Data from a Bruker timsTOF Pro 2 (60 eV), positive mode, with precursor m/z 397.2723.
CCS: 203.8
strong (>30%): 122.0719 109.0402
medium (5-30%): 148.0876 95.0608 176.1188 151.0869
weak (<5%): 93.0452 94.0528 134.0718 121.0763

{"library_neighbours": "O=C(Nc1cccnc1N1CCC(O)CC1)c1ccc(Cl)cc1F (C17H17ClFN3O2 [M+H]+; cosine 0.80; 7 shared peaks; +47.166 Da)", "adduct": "[M+H]+", "formula": "C22H32N6O", "fragments": "176.1188 C10H14N3+; 148.0876 C8H10N3+; 122.0719 C6H8N3+; 109.0402 C5H5N2O+; 95.0608 C5H7N2+", "rdbe": "10", "smiles": "Cc1ccc(N2CCC(N(CC3CC3)C(=O)c3cc(C)n(C(C)C)n3)CC2)nn1"}
